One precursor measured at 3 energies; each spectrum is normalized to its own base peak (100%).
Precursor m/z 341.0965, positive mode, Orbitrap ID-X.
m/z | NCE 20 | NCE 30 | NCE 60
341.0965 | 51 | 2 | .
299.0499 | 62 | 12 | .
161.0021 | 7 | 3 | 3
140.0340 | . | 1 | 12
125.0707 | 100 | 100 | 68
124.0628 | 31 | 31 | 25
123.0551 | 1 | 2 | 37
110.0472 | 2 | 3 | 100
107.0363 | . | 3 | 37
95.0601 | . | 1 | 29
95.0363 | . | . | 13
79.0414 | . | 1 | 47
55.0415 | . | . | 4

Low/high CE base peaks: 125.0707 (C6H9N2O+) / 110.0472 (C5H6N2O+).
Q: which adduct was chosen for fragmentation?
[M+H]+
Major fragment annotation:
299.0499 C12H12FN2O4S+; 125.0707 C6H9N2O+; 124.0628 C6H8N2O+; 123.0551 C6H7N2O+; 110.0472 C5H6N2O+; 107.0363 C6H5NO+; 95.0601 C5H7N2+; 95.0363 C5H5NO+
Anyone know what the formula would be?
C15H17FN2O4S
Resolved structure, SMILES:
O=S(=O)(Nc1cccnc1OC)c1cc(F)ccc1OC(C)C
